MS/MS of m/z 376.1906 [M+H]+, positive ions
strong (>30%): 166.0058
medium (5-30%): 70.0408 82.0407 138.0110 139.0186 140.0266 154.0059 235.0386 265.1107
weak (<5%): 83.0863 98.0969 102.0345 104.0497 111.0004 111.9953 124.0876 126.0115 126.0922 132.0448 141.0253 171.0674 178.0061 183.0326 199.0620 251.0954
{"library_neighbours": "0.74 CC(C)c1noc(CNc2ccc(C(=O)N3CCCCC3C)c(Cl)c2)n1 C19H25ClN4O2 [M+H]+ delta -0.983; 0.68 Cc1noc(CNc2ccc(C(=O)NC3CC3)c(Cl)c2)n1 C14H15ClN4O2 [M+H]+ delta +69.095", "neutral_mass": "375.1826", "candidate_formulas": "C14H23F2N7O3 (+0.7 ppm), C19H26ClN5O (+2.0 ppm), C15H30N5O2PS (-6.6 ppm); 66 CHNOPSFCl formulas within 10 ppm", "formula": "C19H26ClN5O", "precursor_ion": "C19H27ClN5O+", "groups": "amide; aniline nitrogen; benzene ring; piperidine; aryl chloride", "smiles": "CC1CCCCN1C(=O)c1ccc(NCc2ncnn2C(C)C)cc1Cl", "instrument": "Bruker timsTOF Pro 2", "collision_energy": "60 eV", "ccs": "198.9"}
